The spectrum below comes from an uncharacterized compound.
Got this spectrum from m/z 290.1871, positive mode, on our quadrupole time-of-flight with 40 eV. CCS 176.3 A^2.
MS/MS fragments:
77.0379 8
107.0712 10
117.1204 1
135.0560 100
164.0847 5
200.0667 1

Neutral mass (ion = [M+H-NH3]+): 290.1871 + 16.0193 = 306.2064 Da.
Elemental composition C16H26N4O2 (+2.6 ppm, RDBE 6), picked from 11 formulas within 10 ppm.
Sub-formulas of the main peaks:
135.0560 C7H7N2O+, loss of C9H17NO
107.0712 C7H9N+, loss of C9H15N2O2
Product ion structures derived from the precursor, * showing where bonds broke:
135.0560 *C(=O)c1cc(C2CC2)n(*)n1
Taken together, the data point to 2-[1-(1-tert-butyl-5-cyclopropyl-1H-pyrazol-3-yl)-N-(propan-2-yl)formamido]acetamide (C16H26N4O2; CC(C)N(CC(N)=O)C(=O)c1cc(C2CC2)n(C(C)(C)C)n1).
